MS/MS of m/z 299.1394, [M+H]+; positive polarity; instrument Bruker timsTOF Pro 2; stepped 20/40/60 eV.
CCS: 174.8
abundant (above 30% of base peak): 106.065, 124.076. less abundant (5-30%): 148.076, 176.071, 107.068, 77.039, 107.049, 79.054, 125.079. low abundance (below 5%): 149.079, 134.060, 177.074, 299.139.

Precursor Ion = C17H19N2O3+
Formula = C17H18N2O3
Groups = amide; phenol; benzene ring
Smiles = CC(=O)Nc1ccc(CC(=O)Nc2ccc(C)cc2O)cc1
